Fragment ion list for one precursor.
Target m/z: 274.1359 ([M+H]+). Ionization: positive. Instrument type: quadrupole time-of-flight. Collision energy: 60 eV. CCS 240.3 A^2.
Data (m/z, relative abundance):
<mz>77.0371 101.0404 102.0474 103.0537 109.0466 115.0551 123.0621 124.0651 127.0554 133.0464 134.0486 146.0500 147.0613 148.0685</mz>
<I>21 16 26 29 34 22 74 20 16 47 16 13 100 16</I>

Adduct [M+H]+ -> M = 274.1359 - 1.0073 = 273.1286 Da
10 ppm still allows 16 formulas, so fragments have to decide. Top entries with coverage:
C15H16FN3O +3.2 ppm, 85%
C8H13F2N9 +8.9 ppm, 82%
C12H20FN3OS -9.1 ppm, 64%
C10H19N5O2S +9.8 ppm, 50%
A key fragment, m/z 146.0500, matches C8H6N2O+ derived from C15H16FN3O and has no counterpart in C8H13F2N9.
Selected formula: C15H16FN3O (error +3.2 ppm, RDBE 9).
Interpretation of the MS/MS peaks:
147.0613 C10H8F+, loss of C5H9N3O
133.0464 C9H6F+, loss of C6H11N3O
123.0621 C8H8F+, loss of C7H9N3O
109.0466 C7H6F+, loss of C8H11N3O; fluorobenzyl
103.0537 C8H7+, loss of C7H10FN3O
Bond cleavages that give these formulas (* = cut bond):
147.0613 *c1cc(C(*)C2CC2)ccc1F
123.0621 *C(*)c1ccc(F)c(C)c1
109.0466 *c1ccc(F)c(C)c1
The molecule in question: N-[cyclopropyl(4-fluoro-3-methylphenyl)methyl]-1H-pyrazole-4-carboxamide (C15H16FN3O), SMILES c1cc(C(NC(=O)c2cn[nH]c2)C2CC2)cc(C)c1F.
